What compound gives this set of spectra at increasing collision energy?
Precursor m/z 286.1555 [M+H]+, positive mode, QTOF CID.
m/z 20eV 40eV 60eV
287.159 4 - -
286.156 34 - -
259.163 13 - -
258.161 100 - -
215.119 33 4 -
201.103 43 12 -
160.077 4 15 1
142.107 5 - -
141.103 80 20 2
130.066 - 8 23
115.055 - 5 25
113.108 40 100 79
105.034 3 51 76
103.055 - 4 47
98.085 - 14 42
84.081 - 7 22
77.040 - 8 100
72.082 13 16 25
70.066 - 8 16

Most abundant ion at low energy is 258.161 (C15H20N3O+); at high energy it is 77.040 (C6H5+).
- Peak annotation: 258.161 C15H20N3O+; 215.119 C13H15N2O+; 201.103 C12H13N2O+; 160.077 C10H10NO+; 141.103 C7H13N2O+; 130.066 C9H8N+; 113.108 C6H13N2+; 98.085 C5H10N2+
- What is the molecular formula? C16H19N3O2
- Translate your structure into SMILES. CC1CN(Cc2cc(-c3ccccc3)on2)CC(=O)N1C
- So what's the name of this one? 1,6-dimethyl-4-[(5-phenyl-1,2-oxazol-3-yl)methyl]piperazin-2-one
